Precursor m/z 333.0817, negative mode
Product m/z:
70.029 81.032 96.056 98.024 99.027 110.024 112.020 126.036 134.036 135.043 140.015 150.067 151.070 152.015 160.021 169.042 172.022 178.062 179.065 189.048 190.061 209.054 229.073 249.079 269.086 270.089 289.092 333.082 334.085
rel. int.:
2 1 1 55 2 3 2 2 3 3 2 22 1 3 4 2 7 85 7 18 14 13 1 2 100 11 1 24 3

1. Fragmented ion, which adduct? [M-H]-
2. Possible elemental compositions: C12H13F3N4O4 (+0.3 ppm), C8H23N4O4PS2 (-2.6 ppm), C14H16F2O7 (+7.7 ppm); 89 CHNOPSFCl formulas within 10 ppm
3. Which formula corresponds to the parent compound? C12H13F3N4O4
4. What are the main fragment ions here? 269.086 C11H11F2N4O2-, 209.054 C7H8F3N2O2-, 190.061 C9H8N3O2-, 189.048 C7H7F2N2O2-, 178.062 C8H8N3O2-, 172.022 C7H4F2NO2-, 150.067 C7H8N3O-, 98.024 C4H4NO2-
5. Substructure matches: carboxylic acid; amide; lactam; pyrazole; trifluoromethyl
6. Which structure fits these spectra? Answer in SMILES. O=C(O)Cn1ccc(NC(=O)C2CC(=O)N(CC(F)(F)F)C2)n1
7. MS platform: Bruker timsTOF Pro 2
8. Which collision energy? 20/40/60 eV combined
9. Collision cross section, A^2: 167.3
